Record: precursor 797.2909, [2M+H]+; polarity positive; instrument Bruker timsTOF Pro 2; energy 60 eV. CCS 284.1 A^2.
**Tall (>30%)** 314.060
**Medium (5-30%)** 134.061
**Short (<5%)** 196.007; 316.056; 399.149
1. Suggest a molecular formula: C20H22N4O3S
2. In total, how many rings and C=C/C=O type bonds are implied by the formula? 12
3. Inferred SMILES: n1cccc2c(S(=O)(=O)Nc3ccc(C(=O)NC4CCCC4)cc3C)c[nH]c12
